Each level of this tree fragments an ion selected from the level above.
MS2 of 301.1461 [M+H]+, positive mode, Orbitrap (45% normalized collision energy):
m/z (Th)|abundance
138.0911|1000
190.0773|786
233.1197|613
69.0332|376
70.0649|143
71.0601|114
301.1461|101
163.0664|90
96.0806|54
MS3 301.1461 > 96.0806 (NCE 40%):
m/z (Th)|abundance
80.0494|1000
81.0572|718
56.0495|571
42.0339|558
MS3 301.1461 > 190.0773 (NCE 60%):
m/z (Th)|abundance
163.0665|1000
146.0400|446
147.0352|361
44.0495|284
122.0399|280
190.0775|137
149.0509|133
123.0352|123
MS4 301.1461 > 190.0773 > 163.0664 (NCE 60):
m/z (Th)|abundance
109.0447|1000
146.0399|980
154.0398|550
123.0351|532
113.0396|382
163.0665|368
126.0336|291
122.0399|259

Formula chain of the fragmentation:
C16H18FN4O+ -(C10H8FN3O)-> C6H10N+
C16H18FN4O+ -(C6H9NO)-> C10H9FN3+ -(CHN)-> C9H8FN2+
1. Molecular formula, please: C16H17FN4O
2. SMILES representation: O=C(C1CC1)N1CCN(c2ncnc3ccc(F)cc23)CC1
